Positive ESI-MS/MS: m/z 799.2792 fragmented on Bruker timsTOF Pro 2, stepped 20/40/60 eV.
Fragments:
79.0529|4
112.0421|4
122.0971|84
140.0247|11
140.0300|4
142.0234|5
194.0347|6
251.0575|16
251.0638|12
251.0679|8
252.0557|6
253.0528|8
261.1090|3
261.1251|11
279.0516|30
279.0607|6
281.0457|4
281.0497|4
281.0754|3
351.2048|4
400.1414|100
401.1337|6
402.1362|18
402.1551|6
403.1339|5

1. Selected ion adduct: [2M+H]+
2. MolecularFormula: C21H22ClN3O3
3. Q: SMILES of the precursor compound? Cc1cccc(C)c1NC(=O)CNC(=O)C1CC(=O)N(c2ccc(Cl)cc2)C1
